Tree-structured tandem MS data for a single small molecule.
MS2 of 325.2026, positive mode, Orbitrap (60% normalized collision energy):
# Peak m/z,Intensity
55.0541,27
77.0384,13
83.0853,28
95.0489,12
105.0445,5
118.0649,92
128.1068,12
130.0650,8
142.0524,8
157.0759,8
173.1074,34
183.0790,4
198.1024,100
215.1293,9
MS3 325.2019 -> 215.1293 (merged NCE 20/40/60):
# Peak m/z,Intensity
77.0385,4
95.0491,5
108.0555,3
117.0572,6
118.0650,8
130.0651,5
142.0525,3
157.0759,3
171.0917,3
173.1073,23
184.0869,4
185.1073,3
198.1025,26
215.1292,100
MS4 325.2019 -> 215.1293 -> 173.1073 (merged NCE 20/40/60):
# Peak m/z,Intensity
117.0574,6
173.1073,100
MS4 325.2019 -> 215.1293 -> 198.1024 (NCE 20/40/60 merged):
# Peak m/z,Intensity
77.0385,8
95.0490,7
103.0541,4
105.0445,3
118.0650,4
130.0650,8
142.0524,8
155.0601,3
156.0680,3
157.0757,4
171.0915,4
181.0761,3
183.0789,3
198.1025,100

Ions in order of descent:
C19H25N4O+ -(C7H10O)-> C12H15N4+ -(CH2N2)-> C11H13N2+
C19H25N4O+ -(C7H10O)-> C12H15N4+ -(H3N)-> C12H12N3+
{"adduct": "[M+H]+", "formula": "C19H24N4O", "smiles": "Cc1nn(-c2ccccc2)c(C)c1C=NNC(=O)C1CCCCC1", "name": "N'-[(3,5-dimethyl-1-phenyl-1H-pyrazol-4-yl)methylene]cyclohexanecarbohydrazide"}
